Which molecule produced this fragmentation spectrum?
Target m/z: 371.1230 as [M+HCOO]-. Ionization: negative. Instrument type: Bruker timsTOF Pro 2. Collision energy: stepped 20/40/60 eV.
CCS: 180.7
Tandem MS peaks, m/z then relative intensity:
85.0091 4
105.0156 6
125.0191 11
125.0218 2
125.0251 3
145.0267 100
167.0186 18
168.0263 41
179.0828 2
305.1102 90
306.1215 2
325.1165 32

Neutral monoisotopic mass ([M+HCOO]-): 371.1230 - 44.9982 = 326.1248 Da
With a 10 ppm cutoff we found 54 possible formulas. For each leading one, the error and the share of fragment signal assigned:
C16H17F3N2O2 +1.8 ppm, 100%
C12H19N6O3P -2.5 ppm, 98%
C14H22N4OS2 +4.0 ppm, 98%
C16H20F2N2OS -5.0 ppm, 100%
C13H18N4O6 +6.6 ppm, 98%
Equal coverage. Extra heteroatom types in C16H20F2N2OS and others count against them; C16H17F3N2O2 stands (+1.8 ppm, RDBE 8).
Major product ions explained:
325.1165 C16H16F3N2O2-, loss of formic acid from the adduct (CH2O2)
305.1102 C16H15F2N2O2-, loss of CH3FO2
168.0263 C8H4F2NO-, loss of C9H14FNO3
167.0186 C8H3F2NO-, loss of C9H15FNO3
145.0267 C7H4F3-, loss of C10H14N2O4
125.0191 C7H3F2-, loss of C10H15FN2O4
Substructures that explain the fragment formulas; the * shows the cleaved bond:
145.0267 *Cc1cc(F)c(F)cc1F
Which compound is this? N-[(2S,3R)-2-cyclopropyl-6-oxopiperidin-3-yl]-2-(2,4,5-trifluorophenyl)acetamide, C16H17F3N2O2, SMILES O=C(Cc1cc(F)c(F)cc1F)NC1CCC(=O)NC1C1CC1.
